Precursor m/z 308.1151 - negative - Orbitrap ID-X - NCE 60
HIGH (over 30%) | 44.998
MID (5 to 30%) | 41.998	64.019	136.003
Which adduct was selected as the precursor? [M+HCOO]-. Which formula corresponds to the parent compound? C11H18FNO5. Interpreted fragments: 136.003 C6H2NO3-, 44.998 CHO2-, 41.998 CNO-. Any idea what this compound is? Boc-D-FMK. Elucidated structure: COC(=O)CC(NC(=O)OC(C)(C)C)C(=O)CF.
